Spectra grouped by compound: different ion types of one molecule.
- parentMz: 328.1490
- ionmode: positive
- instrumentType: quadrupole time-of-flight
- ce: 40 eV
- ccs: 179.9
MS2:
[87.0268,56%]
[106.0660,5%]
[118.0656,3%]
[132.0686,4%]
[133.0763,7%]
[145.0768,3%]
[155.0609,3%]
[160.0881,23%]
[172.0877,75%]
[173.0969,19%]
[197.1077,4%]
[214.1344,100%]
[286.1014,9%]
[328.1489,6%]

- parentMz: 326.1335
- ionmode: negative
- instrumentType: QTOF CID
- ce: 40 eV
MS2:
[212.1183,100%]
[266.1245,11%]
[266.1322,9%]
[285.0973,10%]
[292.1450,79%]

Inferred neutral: 327.1417 from 328.1490 as [M+H]+; 327.1408 from 326.1335 as [M-H]-
{"formula": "C18H21N3OS", "fragments": "from the [M-H]- precursor, 292.1450 C18H18N3O-; 212.1183 C13H14N3-", "smiles": "O=C(Nc1cc(CC2CC2)nn1-c1ccccc1)C1CCCS1"}
